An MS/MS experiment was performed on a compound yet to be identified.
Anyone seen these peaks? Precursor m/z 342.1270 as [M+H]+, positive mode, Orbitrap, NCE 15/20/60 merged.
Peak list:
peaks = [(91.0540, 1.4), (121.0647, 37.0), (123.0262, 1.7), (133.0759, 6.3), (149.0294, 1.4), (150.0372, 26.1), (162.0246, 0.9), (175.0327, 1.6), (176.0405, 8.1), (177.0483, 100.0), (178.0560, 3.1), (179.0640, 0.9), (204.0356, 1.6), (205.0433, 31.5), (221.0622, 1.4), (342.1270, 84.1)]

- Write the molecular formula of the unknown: C18H19N3O2S
- Best-matching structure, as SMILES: COc1ccc(CNC(=O)c2sc3nc(C)cc(C)c3c2N)cc1
